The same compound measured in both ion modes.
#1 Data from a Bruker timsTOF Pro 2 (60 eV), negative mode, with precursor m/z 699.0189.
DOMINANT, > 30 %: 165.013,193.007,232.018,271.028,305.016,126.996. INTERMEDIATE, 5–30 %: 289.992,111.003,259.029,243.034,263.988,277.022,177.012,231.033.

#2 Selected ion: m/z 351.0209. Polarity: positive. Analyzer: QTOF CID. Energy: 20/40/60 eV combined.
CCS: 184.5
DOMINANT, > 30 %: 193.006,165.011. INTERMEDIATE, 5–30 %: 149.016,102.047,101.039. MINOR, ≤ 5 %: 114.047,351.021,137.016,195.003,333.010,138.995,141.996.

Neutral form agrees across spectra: 350.0131 from 699.0189 as [2M-H]-, 350.0136 from 351.0209 as [M+H]+.
Q: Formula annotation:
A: C15H11ClN2O4S
Q: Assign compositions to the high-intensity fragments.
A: from the [M+H]+ precursor, 193.006 C10H6ClO2+; 165.011 C9H6ClO+; 149.016 C9H6Cl+; 102.047 C8H6+; 101.039 C8H5+
Q: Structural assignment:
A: O=C(NCc1nc(C(=O)O)cs1)C1=Cc2cc(Cl)ccc2OC1
